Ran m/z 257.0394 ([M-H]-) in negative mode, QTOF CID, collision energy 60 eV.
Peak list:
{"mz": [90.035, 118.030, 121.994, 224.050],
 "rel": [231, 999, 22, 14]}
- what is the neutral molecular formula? C13H10N2O2S
- Groups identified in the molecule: phenol; benzene ring; thiazole
- Canonical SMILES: c1sc(-c2ccccc2O)nc1-c1cnoc1C
